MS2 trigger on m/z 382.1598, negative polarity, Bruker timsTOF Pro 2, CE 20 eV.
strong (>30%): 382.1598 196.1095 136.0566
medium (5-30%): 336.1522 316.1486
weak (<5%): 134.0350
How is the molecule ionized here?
[M+HCOO]-
Q: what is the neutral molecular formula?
C17H21F2N3O2
Assign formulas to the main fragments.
336.1522 C17H20F2N3O2-, 196.1095 C9H14N3O2-, 136.0566 C8H7FN-
Assigned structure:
O=C(NCCc1ccc(F)cc1F)NCC1CC(=O)N(C2CC2)C1
